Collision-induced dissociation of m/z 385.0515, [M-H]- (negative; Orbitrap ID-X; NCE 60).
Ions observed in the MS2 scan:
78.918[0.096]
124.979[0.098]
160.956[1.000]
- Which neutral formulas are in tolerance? C20H16Cl2N2O2 (-0.3 ppm), C11H17ClF5N2O3P (+0.6 ppm), C12H22ClF3O4S2 (-3.2 ppm), C10H16ClF5N4O2S (-3.9 ppm); 106 CHNOPSFCl formulas within 5 ppm
- Give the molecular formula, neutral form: C20H16Cl2N2O2
- Determine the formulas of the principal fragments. 124.979 C6H2ClO-
- Annotated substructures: amide, benzene ring, pyridine, aryl chloride
- In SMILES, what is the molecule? O=C(NCc1ccccn1)c1ccc(COc2cc(Cl)ccc2Cl)cc1
